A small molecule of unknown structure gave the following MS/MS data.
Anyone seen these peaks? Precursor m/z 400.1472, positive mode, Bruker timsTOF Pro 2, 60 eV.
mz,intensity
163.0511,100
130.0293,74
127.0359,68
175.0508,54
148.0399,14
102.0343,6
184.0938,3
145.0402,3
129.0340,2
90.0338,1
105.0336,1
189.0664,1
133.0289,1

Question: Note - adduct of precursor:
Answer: [M+H]+
Question: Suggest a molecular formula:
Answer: C21H19F2N3O3
Question: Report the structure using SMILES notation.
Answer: O=C(CCn1[nH]c(=O)c2ccccc2c1=O)N(Cc1c(F)cccc1F)C1CC1
